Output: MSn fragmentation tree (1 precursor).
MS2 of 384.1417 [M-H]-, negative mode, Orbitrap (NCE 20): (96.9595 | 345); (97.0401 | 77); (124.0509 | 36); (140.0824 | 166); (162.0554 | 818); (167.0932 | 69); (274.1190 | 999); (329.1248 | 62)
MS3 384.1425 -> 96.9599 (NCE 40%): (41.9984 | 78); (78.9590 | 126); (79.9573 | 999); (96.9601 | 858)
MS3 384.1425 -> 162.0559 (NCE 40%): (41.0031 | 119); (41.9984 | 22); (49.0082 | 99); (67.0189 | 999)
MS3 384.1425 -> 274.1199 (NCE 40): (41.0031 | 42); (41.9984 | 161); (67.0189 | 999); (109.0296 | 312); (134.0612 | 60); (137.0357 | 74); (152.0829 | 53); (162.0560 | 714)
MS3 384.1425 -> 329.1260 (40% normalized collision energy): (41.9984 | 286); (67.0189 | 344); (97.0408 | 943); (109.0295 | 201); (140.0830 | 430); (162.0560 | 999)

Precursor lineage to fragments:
C17H18N7O4- -(C8H10N6O2)-> C9H8NO2-
C17H18N7O4- -(C3H2N4O)-> C14H16N3O3-
{"formula": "C17H19N7O4", "smiles": "Cc1oc(-c2ccco2)nc1CC(=O)N1CCN(C(=O)Cn2cnnn2)CC1"}
